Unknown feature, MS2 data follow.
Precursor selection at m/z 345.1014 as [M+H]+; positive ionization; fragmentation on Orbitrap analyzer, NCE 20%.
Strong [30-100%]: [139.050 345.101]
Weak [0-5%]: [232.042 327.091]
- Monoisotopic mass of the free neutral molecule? 344.0943
- Note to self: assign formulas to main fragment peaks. 139.050 C6H7N2O2+
- Assigned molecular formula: C16H16N4O3S
- Predicted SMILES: COc1cccc(-c2csc(NC(=O)c3cn(C)nc3OC)n2)c1
